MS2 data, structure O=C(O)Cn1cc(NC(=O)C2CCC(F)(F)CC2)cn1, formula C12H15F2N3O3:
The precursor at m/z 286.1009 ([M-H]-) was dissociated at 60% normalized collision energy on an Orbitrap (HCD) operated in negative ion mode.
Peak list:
41.9981 100 CNO-
67.0296 8 C3H3N2-
69.0453 20 C3H5N2-
